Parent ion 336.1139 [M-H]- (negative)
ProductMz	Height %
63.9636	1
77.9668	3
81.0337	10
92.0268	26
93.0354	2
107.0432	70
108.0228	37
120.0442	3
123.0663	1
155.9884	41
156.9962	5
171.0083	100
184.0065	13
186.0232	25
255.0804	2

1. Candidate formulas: C14H19N5O3S (+0.9 ppm), C10H22ClF2N3O5 (-1.3 ppm), C12H24N3O4PS (-4.0 ppm), C11H23N5O3S2 (-9.1 ppm); 60 CHNOPSFCl formulas within 10 ppm
2. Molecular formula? C14H19N5O3S
3. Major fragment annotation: 186.0232 C7H8NO3S-, 184.0065 C7H6NO3S-, 156.9962 C6H5O3S-, 92.0268 C4H2N3-, 77.9668 NO2S-
4. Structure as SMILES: COc1ccc(S(=O)(=O)N2CCN(Cc3nc[nH]n3)CC2)cc1
5. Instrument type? Bruker timsTOF Pro 2
6. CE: 60 eV
7. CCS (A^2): 168.1
